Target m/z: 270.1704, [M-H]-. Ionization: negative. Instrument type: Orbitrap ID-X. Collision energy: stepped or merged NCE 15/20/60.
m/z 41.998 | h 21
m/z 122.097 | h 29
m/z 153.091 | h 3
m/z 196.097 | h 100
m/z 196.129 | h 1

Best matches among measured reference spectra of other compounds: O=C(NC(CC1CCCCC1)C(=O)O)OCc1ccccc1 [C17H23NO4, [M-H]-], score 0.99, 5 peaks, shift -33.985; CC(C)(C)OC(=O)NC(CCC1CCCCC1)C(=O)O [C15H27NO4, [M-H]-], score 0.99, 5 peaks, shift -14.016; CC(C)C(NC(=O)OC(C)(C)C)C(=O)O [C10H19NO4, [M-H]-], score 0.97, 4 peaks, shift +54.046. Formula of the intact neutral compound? C14H25NO4. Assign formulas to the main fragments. 196.097 C10H14NO3-, 122.097 C8H12N-, 41.998 CNO-. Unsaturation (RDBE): 3. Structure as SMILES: CC(C)(C)OC(=O)NC(CC1CCCCC1)C(=O)O. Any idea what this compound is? Boc-dl-cha-oh.
